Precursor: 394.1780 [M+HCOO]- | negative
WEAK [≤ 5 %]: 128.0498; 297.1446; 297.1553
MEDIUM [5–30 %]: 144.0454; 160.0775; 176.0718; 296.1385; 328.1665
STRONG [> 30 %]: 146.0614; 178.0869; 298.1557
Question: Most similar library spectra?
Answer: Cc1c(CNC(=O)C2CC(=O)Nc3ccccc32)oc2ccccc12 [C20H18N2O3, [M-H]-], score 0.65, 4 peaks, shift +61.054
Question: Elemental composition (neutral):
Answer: C18H24FN3O3
Question: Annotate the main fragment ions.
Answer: 298.1557 C17H20N3O2-, 178.0869 C10H12NO2-, 146.0614 C9H8NO-
Question: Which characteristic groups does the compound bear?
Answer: amide; alcohol; methoxy; benzene ring; pyrazole; aryl fluoride
Question: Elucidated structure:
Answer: COC(C)(C(=O)NCC(CO)Cc1cnn(C)c1)c1ccccc1F
Question: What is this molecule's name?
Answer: 2-(2-fluorophenyl)-N-{3-hydroxy-2-[(1-methyl-1H-pyrazol-4-yl)methyl]propyl}-2-methoxypropanamide
Question: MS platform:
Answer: Bruker timsTOF Pro 2
Question: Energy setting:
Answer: 20 eV
Question: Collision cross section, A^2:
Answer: 192.6
